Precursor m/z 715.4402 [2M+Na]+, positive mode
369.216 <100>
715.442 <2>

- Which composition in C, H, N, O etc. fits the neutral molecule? C20H30N2O3
- Assigned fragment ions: 369.216 C20H30N2NaO3+
- Instrument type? Bruker timsTOF Pro 2
- Energy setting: 20/40/60 eV combined
- CCS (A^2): 276.5
